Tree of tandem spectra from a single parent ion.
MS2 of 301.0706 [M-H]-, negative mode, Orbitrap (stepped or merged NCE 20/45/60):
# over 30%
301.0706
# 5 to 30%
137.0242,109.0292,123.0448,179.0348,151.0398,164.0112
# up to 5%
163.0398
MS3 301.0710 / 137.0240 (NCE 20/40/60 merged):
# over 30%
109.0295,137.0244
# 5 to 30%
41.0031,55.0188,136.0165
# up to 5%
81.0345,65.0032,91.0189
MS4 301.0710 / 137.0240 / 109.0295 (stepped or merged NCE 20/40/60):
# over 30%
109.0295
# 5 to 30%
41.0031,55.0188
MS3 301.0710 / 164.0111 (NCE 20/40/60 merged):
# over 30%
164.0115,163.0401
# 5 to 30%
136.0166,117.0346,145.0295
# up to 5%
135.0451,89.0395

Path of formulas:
C16H13O6-, minus C9H8O3 gives C7H5O3-, minus CO gives C6H5O2-
C16H13O6-, minus C8H9O2 gives C8H4O4-
{"formula": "C16H14O6", "class": "Benzopyrans / 1-benzopyrans", "smiles": "Oc1cc2c(cc1O)C1c3ccc(O)c(O)c3OCC1(O)C2", "name": "Hematoxylin"}
